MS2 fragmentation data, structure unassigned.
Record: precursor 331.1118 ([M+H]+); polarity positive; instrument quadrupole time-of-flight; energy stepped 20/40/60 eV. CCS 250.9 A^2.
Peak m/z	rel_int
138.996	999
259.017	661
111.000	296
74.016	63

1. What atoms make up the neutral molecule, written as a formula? C17H18N2O3S
2. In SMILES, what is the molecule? COc1ccc(NC(=O)Cc2cccs2)c(C(=O)NC2CC2)c1
